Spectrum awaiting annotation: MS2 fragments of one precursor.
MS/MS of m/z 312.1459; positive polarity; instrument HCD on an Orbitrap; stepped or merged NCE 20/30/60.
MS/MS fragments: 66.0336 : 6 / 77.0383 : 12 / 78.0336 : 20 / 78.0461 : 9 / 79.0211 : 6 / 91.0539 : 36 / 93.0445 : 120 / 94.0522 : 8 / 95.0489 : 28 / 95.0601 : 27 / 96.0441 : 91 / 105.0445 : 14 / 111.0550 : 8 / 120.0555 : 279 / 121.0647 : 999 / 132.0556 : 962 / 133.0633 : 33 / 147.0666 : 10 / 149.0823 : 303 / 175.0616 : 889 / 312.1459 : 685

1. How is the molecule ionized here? [M+H]+
2. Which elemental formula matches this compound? C16H17N5O2
3. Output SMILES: COc1ccc(CNC(=O)NCc2nnc3ccccn23)cc1
